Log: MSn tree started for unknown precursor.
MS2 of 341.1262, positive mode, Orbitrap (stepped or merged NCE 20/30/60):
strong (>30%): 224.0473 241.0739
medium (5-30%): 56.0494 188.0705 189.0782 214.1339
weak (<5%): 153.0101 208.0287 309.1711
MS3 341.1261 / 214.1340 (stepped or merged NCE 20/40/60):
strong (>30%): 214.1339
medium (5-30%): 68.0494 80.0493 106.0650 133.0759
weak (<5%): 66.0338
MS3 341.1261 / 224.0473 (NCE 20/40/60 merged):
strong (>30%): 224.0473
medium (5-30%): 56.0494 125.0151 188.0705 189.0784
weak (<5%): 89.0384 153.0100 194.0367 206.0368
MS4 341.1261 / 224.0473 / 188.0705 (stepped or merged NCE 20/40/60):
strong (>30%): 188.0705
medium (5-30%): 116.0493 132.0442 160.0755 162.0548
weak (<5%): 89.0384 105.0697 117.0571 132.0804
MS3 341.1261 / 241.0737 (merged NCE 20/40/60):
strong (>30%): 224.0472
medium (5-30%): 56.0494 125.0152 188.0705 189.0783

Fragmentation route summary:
C16H22ClN2O4+, minus C5H11NO2 gives C11H11ClNO2+, minus ClH gives C11H10NO2+
C16H22ClN2O4+, minus C5H8O2 gives C11H14ClN2O2+
What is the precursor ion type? [M+H]+
MolecularFormula: C16H21ClN2O4
Inferred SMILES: CC(C)(C)OC(=O)NCCN1Cc2cc(Cl)ccc2OCC1=O
